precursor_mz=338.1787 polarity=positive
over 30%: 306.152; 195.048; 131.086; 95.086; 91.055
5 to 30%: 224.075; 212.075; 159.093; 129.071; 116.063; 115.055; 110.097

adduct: [M+H]+
formula: C18H27NO3S
fragments: 306.152 C17H24NO2S+, 195.048 C10H11O2S+, 131.086 C10H11+, 95.086 C7H11+, 91.055 C7H7+
name: N-{[1-(2-methoxyethyl)cyclobutyl]methyl}-5,6,7,8-tetrahydronaphthalene-2-sulfonamide
smiles: C1CCC1(CCOC)CNS(=O)(=O)c1ccc2c(c1)CCCC2
instrument: Bruker timsTOF Pro 2
collision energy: 20/40/60 eV combined
ccs: 179.9
